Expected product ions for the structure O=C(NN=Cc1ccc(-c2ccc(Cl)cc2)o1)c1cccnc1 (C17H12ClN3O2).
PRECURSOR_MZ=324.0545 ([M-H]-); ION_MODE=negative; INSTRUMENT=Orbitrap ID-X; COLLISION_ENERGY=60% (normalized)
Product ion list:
over 30% at m/z 41.9980 [CNO-],65.0139,103.0296 [C6H3N2-],145.0400,172.0509,178.0057,217.0165 [C11H6ClN2O-].
5 to 30% at m/z 41.0028,50.0031,65.9980,121.0402 [C6H5N2O-],135.9953,184.0508 [C10H6N3O-],188.9982,202.0056 [C11H5ClNO-],204.0208,205.0168,245.0117 [C12H6ClN2O2-].
up to 5% at m/z 102.0347,135.0004.
